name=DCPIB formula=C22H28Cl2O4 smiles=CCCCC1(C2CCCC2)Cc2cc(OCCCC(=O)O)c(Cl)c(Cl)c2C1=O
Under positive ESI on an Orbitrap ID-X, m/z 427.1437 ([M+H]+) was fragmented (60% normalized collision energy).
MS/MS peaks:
mz:212.988 ab:1.000 "C10H7Cl2O+"
mz:69.069 ab:0.944 "C5H9+"
mz:87.044 ab:0.716 "C4H7O2+"
mz:55.054 ab:0.615 "C4H7+"
mz:200.987 ab:0.610 "C9H7Cl2O+"
mz:67.054 ab:0.465 "C5H7+"
mz:85.064 ab:0.454
mz:182.013 ab:0.394 "C9H7ClO2+"
mz:228.983 ab:0.355 "C10H7Cl2O2+"
mz:273.046 ab:0.292
mz:43.018 ab:0.283 "C2H3O+"
mz:45.033 ab:0.281 "C2H5O+"
mz:81.069 ab:0.262 "C6H9+"
mz:216.982 ab:0.260 "C9H7Cl2O2+"
mz:166.018 ab:0.246 "C9H7ClO+"
mz:218.050 ab:0.232 "C13H11ClO+"
